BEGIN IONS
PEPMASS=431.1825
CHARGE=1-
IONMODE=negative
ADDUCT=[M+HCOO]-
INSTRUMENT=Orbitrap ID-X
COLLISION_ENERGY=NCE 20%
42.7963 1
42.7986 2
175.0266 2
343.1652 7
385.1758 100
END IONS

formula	C21H26N2O5
smiles	COc1ccc(CC(C)(C)NCC(O)c2cc(O)cc3c2OCC(=O)N3)cc1
name	Olodaterol
